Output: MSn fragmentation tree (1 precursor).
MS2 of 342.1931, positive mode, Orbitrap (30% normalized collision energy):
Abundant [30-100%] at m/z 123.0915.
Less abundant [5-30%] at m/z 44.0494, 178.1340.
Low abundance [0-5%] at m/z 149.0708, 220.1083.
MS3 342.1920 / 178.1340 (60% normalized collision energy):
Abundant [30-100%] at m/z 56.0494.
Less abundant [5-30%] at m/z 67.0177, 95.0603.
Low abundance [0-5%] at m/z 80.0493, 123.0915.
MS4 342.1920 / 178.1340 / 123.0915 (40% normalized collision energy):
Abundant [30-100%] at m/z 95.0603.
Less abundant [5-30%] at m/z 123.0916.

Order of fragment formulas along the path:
C18H24N5O2+, minus C8H8N2O2 gives C10H16N3+, minus C3H5N gives C7H11N2+
- Give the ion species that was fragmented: [M+H]+
- Molecular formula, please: C18H23N5O2
- Give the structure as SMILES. CCn1cnc2c1CCN(C(C)C(=O)Nc1ccc(C(N)=O)cc1)C2
